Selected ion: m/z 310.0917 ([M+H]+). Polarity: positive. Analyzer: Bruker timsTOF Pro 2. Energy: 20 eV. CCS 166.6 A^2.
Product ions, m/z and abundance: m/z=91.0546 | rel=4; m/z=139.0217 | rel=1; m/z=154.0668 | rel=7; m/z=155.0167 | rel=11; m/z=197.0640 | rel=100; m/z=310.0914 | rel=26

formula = C15H16FNO3S
smiles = Cc1cccc(S(=O)(=O)CCCn2cc(F)ccc2=O)c1
